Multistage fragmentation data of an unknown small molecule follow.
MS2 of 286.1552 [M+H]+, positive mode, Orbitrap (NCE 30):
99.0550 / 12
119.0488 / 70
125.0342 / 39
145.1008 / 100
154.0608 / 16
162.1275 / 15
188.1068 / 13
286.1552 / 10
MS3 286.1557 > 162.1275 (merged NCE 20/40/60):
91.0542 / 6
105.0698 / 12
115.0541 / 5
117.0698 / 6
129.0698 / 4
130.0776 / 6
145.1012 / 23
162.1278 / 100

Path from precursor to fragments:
C16H20N3O2+ -(C5H4N2O2)-> C11H16N+
1. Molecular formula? C16H19N3O2
2. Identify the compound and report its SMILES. Cc1cc(NC(=O)N2CCC(c3ccccc3C)C2)no1
